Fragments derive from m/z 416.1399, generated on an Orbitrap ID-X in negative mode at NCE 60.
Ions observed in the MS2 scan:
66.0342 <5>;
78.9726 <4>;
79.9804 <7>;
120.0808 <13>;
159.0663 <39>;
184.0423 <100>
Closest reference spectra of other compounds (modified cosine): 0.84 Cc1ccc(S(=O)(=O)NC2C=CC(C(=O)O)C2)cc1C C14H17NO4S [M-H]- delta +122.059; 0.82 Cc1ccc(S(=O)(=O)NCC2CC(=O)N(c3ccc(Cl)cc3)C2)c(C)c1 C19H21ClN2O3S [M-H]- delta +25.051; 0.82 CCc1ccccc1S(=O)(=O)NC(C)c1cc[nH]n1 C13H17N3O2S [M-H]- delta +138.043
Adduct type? [M+HCOO]-
Molecular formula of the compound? C18H21N5O2S
Which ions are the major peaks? 184.0423 C6H8N4OS-
SMILES: Cc1ccc(C)c(S(=O)(=O)NCCNc2ccc(-n3cccc3)nn2)c1
